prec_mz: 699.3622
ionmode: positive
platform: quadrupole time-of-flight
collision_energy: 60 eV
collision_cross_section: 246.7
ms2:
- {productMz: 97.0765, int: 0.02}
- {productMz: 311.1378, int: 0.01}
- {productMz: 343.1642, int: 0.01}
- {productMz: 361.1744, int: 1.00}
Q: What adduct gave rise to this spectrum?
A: [2M+Na]+
Q: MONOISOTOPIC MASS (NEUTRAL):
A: 338.1855
Q: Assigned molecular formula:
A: C18H22N6O
Q: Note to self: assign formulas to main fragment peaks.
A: 361.1744 C18H22N6NaO+
Q: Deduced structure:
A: Cc1nn(CC(=O)N2CCCC(c3ccnn3C)C2)c2ncccc12
